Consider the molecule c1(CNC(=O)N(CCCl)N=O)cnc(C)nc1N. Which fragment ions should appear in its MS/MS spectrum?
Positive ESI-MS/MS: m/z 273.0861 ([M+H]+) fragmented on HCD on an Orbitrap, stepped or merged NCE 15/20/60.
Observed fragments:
• '54.034','5'
• '81.044','78'
• '122.071','7' = C6H8N3+
• '165.077','100' = C7H9N4O+
• '194.104','3' = C8H12N5O+
